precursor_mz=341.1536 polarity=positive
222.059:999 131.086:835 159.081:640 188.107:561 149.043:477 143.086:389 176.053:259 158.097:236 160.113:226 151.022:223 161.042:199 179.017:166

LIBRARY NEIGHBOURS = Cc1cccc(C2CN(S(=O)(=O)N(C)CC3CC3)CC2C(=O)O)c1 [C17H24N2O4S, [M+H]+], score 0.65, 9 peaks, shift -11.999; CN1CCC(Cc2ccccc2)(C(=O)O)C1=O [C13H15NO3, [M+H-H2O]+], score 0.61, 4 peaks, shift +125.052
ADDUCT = [M+H]+
FORMULA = C16H24N2O4S
FRAGMENTS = 222.059 C11H12NO2S+; 188.107 C12H14NO+; 159.081 C11H11O+; 143.086 C11H11+; 131.086 C10H11+
RDBE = 6
SMILES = Cc1ccc(C2CN(S(=O)(=O)N(C)C(C)C)CC2C(=O)O)cc1
INSTRUMENT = Bruker timsTOF Pro 2
COLLISION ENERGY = 40 eV
CCS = 177.0
